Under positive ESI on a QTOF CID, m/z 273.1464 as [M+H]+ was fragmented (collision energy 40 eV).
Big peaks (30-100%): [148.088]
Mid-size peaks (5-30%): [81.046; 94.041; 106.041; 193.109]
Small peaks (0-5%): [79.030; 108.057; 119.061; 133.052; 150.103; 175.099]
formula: C13H16N6O
smiles: O=C(NCc1ncc[nH]1)c1ccnc(N2CCCC2)n1
name: N-[(1H-imidazol-2-yl)methyl]-2-(pyrrolidin-1-yl)pyrimidine-4-carboxamide
